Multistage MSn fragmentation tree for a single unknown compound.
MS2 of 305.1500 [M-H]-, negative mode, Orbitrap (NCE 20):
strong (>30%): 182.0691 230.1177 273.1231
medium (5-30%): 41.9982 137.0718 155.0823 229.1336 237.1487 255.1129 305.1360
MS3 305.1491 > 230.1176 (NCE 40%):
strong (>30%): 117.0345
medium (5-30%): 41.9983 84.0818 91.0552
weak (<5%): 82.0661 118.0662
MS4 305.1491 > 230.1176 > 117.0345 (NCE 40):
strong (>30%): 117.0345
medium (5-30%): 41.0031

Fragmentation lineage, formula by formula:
C16H21N2O4- -(C2H5NO2)-> C14H16NO2- -(C6H11NO)-> C8H5O-
FORMULA: C16H22N2O4
CLASS: Organic acids and derivatives > Carboxylic acids and derivatives > Amino acids, peptides, and analogues
SMILES: COC1(CC(C)C)NC(=O)C(O)(Cc2ccccc2)NC1=O
NAME: Diatretol
